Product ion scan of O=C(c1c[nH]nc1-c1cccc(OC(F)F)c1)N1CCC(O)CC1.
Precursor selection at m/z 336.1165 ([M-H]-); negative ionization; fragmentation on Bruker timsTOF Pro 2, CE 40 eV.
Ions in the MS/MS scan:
big peaks [> 30 %]: 160.0332 184.0512 [C10H6N3O-] 185.0359 [C10H5N2O2-] 189.0470 [C10H6FN2O-] 215.0269 268.1103 286.1197 [C15H16N3O3-] 316.1110 [C16H15FN3O3-] 336.1186 [C16H16F2N3O3-]. mid-size peaks [5–30 %]: 143.0616 [C9H7N2-] 188.0387 [C10H5FN2O-] 232.0529 [C11H7FN3O2-] 244.0534 252.0591 [C11H8F2N3O2-] 288.1162 298.0980.
Ion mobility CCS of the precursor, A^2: 176.1
